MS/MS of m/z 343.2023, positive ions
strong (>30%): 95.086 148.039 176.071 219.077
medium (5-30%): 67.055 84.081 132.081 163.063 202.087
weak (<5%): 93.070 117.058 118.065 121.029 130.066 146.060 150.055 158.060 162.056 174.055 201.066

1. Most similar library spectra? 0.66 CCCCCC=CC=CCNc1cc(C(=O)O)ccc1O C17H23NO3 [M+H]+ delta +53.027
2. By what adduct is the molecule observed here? [M+H]+
3. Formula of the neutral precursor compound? C20H26N2O3
4. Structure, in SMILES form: C(=O)(C(C1CC1)C1CC1)N1CCC(Nc2cccc(C(=O)O)c2)CC1
5. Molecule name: 3-{[1-(2,2-dicyclopropylacetyl)piperidin-4-yl]amino}benzoic acid
6. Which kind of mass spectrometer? Bruker timsTOF Pro 2
7. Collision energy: 40 eV
8. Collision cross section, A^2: 188.0
